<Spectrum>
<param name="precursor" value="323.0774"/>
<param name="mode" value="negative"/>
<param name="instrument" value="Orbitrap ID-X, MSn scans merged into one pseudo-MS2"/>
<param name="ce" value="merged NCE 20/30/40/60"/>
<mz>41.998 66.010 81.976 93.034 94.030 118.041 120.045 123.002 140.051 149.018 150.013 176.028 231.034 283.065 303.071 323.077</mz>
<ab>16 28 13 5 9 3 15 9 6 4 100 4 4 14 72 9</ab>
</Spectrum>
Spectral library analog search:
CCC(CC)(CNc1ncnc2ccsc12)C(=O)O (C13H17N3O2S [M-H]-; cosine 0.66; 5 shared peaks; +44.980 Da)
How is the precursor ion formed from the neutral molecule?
[M-H]-
From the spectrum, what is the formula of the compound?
C14H14F2N4OS
Parent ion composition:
C14H13F2N4OS-
Connectivity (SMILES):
C1C(C(=O)NC2CN(c3ncnc4ccsc34)C2)CC1(F)F
